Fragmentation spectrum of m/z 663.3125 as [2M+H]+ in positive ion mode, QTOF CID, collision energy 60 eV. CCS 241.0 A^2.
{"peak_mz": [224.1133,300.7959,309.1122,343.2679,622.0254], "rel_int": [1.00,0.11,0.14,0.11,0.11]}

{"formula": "C17H21N3O4"}
